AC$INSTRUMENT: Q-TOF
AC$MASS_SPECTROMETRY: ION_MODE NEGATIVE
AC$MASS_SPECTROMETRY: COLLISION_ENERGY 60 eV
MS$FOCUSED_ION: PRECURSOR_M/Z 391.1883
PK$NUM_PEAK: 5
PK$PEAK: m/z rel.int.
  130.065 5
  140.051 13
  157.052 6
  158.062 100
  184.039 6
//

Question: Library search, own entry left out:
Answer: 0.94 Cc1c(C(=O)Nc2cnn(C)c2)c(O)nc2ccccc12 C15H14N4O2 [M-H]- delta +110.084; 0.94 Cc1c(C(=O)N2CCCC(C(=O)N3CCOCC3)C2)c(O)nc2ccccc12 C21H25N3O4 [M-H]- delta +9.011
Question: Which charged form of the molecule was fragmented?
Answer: [M-H]-
Question: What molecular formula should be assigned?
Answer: C21H24N6O2
Question: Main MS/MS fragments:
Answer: 184.039 C11H6NO2-; 158.062 C10H8NO-; 140.051 C10H6N-; 130.065 C9H8N-
Question: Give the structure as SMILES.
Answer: Cc1c(C(=O)NCCN2CCN(c3ncccn3)CC2)c(O)nc2ccccc12
